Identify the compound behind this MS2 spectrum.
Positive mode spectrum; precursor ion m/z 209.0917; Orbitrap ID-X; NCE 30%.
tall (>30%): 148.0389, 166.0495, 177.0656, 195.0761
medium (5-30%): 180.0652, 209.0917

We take [M+H]+, so the intact neutral weighs 209.0917 - 1.0073 = 208.0844 Da.
Mass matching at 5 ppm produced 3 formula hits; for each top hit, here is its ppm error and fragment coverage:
C8H14F2N2S -0.7 ppm, 74%
C10H12N2O3 -1.8 ppm, 100%
C5H13ClN6O +2.3 ppm, 0%
Evidence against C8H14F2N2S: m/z 148.0389 is matched only by C8H6NO2+ from C10H12N2O3.
With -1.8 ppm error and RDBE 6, C10H12N2O3 fits the fragments better than the alternatives.
Fragment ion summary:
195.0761 C9H11N2O3+, loss of CH2
180.0652 C9H10NO3+, loss of CH3N
177.0656 C9H9N2O2+, loss of methanol (CH4O)
166.0495 C8H8NO3+, loss of C2H5N
148.0389 C8H6NO2+, loss of C2H7NO
Observed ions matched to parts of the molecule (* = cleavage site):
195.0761 *OC(=O)c1c[nH]c2c(c1=O)CNCC2
177.0656 *C(=O)c1c[nH]c2c(c1=O)CNCC2
These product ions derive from COC(=O)c1c[nH]c2c(c1=O)CNCC2, molecular formula C10H12N2O3.
